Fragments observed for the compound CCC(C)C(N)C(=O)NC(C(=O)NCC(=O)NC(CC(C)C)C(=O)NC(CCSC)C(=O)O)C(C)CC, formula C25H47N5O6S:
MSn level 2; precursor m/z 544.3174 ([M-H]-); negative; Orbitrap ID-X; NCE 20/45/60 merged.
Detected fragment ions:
> 544.3149 35,
> 442.1883 29,
> 416.2089 54,
> 299.0705 67,
> 274.1584 42,
> 273.0912 100,
> 242.1866 56,
> 148.0431 40
